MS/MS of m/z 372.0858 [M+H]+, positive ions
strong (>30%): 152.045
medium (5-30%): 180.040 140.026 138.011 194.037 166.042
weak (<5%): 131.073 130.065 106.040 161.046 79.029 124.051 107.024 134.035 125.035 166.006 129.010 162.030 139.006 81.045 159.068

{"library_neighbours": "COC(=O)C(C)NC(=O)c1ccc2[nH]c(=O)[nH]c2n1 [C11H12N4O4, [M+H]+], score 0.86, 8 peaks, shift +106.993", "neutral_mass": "371.0785", "formula": "C17H14ClN5O3", "fragments": "194.037 C10H9ClNO+; 140.026 C7H7ClN+; 138.011 C7H5ClN+", "smiles": "O=C(NC1CCN(c2cccc(Cl)c2)C1=O)c1ccc2[nH]c(=O)[nH]c2n1", "instrument": "Orbitrap ID-X", "collision_energy": "NCE 60"}
